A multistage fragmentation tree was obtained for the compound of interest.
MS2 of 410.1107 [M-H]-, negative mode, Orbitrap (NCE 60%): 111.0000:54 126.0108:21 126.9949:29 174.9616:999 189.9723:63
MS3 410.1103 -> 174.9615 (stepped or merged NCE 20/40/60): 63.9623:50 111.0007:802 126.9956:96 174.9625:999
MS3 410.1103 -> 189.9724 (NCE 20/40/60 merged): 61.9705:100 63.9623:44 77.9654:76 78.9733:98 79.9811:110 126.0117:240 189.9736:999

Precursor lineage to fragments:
C19H22ClFN3O2S- -(C13H18FN3)-> C6H4ClO2S-
C19H22ClFN3O2S- -(C13H17FN2)-> C6H5ClNO2S-
Formula: C19H23ClFN3O2S
Smiles: CN1CCN(C(CNS(=O)(=O)c2ccc(Cl)cc2)c2ccc(F)cc2)CC1
